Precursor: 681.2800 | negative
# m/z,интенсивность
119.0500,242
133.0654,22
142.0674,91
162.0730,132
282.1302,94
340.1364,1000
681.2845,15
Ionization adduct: [2M-H]-. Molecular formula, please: C17H21F2NO4. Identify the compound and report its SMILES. CC(NC(=O)C1CCC(F)(F)CC1)c1ccc(OCC(=O)O)cc1. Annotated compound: 2-(4-{1-[(4,4-difluorocyclohexyl)formamido]ethyl}phenoxy)acetic acid. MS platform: Bruker timsTOF Pro 2. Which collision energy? stepped 20/40/60 eV. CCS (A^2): 257.3.
